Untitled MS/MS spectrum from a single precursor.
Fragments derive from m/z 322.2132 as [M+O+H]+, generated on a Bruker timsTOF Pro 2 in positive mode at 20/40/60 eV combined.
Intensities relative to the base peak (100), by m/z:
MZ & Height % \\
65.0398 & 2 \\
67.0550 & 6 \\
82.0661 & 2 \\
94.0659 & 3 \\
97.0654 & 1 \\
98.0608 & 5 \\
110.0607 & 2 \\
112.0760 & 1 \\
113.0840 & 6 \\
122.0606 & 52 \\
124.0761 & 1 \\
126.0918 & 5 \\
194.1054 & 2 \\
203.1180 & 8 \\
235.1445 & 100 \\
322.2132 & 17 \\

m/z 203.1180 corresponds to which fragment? C12H15N2O+
Which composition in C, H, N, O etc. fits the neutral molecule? C17H27N3O2
Count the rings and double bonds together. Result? 6
Common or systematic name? 5-cyclopropyl-2-{[(2S,4S)-4-methoxy-2-[(pyrrolidin-1-yl)methyl]pyrrolidin-1-yl]methyl}-1,3-oxazole
Translate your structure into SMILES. COC1CC(CN2CCCC2)N(Cc2ncc(C3CC3)o2)C1
